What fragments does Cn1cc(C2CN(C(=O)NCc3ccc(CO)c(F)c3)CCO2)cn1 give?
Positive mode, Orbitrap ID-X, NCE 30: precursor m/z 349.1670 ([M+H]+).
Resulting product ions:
> 30 %: 168.113
5–30 %: 95.060, 111.060, 125.071, 138.071, 139.055, 194.092, 331.156
≤ 5 %: 44.050, 86.060, 193.108, 211.119
